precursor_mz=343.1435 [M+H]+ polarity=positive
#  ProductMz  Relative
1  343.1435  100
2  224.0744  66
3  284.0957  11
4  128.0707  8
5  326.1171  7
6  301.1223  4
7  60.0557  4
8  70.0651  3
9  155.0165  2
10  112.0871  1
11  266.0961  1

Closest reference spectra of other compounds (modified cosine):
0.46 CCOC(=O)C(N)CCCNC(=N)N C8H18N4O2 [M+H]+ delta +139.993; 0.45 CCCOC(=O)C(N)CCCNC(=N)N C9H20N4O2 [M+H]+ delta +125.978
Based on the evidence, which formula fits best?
C14H22N4O4S
Major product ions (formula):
326.1171 C14H20N3O4S+, 284.0957 C13H18NO4S+, 224.0744 C11H14NO2S+, 128.0707 C6H10NO2+, 60.0557 CH6N3+
Canonical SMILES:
COC(=O)C(CCCN=C(N)N)NS(=O)(=O)c1ccc(C)cc1
Which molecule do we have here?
Tame
Instrument:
Orbitrap ID-X
Collision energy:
20% (normalized)
